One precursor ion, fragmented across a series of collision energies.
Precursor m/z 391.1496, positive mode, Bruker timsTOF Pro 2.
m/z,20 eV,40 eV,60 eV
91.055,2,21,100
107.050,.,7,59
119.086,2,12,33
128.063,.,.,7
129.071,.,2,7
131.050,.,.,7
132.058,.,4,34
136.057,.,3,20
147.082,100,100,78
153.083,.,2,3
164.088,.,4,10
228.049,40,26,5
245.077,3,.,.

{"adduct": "[M+H]+", "fragments": "228.049 C10H11FNO2S+; 136.057 C8H7FN+", "formula": "C20H23FN2O3S", "smiles": "O=S1(=O)CCCN1c1ccc(CNC2CCCOc3ccccc32)cc1F"}
